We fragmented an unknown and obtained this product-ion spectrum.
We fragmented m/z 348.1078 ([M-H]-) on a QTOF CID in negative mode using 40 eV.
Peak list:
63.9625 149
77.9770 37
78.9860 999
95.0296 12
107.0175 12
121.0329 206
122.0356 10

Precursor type [M-H]-; M(neutral) = 348.1078 + 1.0073 = 349.1151 Da.
Of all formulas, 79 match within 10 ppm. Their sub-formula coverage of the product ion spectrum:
C18H20FNO3S +0.8 ppm, 100%
C15H21F2NO4S -2.5 ppm, 100%
C12H21FN5O2PS +3.8 ppm, 100%
C13H20F5NO2S +4.5 ppm, 100%
C18H20FNO3S and C15H21F2NO4S tie on the fragments. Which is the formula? C18H20FNO3S (+0.8 ppm, RDBE 9).
Fragment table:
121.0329 C4H9O2S-, loss of C14H10FNO
78.9860 CH3O2S-, loss of C17H16FNO
77.9770 CH2O2S-, loss of C17H17FNO
63.9625 O2S-, loss of C18H19FNO
Assign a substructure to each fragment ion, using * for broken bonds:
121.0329 *CS(=O)(=O)C(C)C
78.9860 *CS(*)(=O)=O
77.9770 *CS(*)(=O)=O
What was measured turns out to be CC(C)S(=O)(=O)CC(=O)NC(c1ccccc1)c1cccc(F)c1, i.e. C18H20FNO3S.
